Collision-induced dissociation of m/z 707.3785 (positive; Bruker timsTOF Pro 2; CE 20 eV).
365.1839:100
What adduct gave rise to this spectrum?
[2M+Na]+
Provide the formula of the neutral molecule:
C20H26N2O3
Determine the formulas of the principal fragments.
365.1839 C20H26N2NaO3+
